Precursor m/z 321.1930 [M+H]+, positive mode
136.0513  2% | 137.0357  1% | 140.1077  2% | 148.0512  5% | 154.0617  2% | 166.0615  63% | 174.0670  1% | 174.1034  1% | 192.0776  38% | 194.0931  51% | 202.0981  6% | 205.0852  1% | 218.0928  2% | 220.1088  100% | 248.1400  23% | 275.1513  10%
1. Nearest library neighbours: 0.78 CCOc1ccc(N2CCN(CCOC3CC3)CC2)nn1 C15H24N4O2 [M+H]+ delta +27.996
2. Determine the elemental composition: C16H24N4O3
3. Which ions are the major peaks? 275.1513 C14H19N4O2+, 248.1400 C13H18N3O2+, 220.1088 C11H14N3O2+, 202.0981 C11H12N3O+, 194.0931 C9H12N3O2+, 192.0776 C9H10N3O2+, 166.0615 C7H8N3O2+, 148.0512 C7H6N3O+
4. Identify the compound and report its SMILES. CCOC(=O)c1cnc(N2CCC(NC(=O)CC)CC2)nc1C
5. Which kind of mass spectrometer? Bruker timsTOF Pro 2
6. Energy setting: 40 eV
7. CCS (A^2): 178.8
